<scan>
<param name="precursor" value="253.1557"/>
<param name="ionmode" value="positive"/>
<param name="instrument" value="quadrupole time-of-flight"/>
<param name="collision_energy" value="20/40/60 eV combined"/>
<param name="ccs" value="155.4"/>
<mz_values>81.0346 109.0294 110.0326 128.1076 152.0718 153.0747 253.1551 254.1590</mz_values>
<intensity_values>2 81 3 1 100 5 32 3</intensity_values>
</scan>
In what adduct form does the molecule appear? [M+H]+
If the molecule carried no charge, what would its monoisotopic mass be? 252.1474
Precursor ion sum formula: C13H21N2O3+
Which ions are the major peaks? 152.0718 C8H10NO2+; 109.0294 C6H5O2+
Label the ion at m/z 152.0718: C8H10NO2+
Fragment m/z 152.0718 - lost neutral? C5H11NO
What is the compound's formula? C13H20N2O3
Ring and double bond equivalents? 5
Substructures: amide; tertiary amine; morpholine; furan
What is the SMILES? Cc1ccoc1C(=O)NCCN1CCOCC1C
